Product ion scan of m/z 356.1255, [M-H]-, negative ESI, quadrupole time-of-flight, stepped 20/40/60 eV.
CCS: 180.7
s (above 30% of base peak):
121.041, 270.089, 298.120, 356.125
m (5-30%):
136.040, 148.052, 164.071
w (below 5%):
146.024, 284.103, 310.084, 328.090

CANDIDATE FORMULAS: C18H19N3O5 (+0.9 ppm), C22H19N3S (+7.9 ppm), C10H20FN5O8 (+8.9 ppm), C15H29ClFNOS2 (-9.9 ppm); 78 CHNOPSFCl formulas within 10 ppm
FORMULA: C18H19N3O5
FRAGMENTS: 298.120 C16H16N3O3-, 270.089 C14H12N3O3-, 164.071 C9H10NO2-, 148.052 C7H6N3O-, 146.024 C8H4NO2-, 136.040 C7H6NO2-, 121.041 C6H5N2O-
SMILES: CCOc1ncnc2c1CN(C(=O)c1cccc(OCC(=O)O)c1)CC2
NAME: 2-(3-{4-ethoxy-5H,6H,7H,8H-pyrido[4,3-d]pyrimidine-6-carbonyl}phenoxy)acetic acid
